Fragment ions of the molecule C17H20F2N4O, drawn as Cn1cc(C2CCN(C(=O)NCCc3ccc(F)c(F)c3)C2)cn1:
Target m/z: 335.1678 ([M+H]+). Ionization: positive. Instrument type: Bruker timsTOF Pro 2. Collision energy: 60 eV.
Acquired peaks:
77.0381 [13] [C6H5+] / 80.0492 [14] [C5H6N+] / 82.0646 [12] [C5H8N+] / 83.0598 [14] [C4H7N2+] / 91.0544 [15] [C7H7+] / 93.0571 [23] / 94.0649 [34] [C6H8N+] / 95.0604 [100] [C5H7N2+] / 101.0385 [32] [C8H5+] / 107.0604 [8] [C6H7N2+] / 108.0807 [19] [C7H10N+] / 109.0760 [11] [C6H9N2+] / 119.0602 [11] [C7H7N2+] / 120.0674 [14] [C7H8N2+] / 121.0449 [13] [C8H6F+] / 121.0760 [8] [C7H9N2+] / 123.0918 [80] [C7H11N2+] / 133.0766 [19] / 135.0915 [26] [C8H11N2+] / 141.0513 [24] [C8H7F2+]
